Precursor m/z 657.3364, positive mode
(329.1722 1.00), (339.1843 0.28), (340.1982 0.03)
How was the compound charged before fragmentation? [2M+H]+. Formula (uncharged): C16H20N6O2. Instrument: Bruker timsTOF Pro 2. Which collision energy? 20 eV. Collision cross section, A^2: 247.1.
